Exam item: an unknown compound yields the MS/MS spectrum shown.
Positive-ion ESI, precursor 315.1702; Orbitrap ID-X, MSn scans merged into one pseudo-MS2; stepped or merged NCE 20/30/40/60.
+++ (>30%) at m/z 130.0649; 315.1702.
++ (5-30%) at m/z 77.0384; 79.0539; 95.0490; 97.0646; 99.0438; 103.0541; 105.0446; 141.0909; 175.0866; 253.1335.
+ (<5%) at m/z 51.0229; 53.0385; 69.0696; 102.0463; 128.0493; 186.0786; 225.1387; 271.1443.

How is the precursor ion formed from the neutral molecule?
[M+H]+
Neutral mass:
314.1630
m/z 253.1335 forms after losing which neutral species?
C2H6O2
Elemental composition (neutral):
C18H22N2O3
Any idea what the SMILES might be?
n1(CC(=O)NC2CCC3OCCOC3C2)ccc2ccccc21
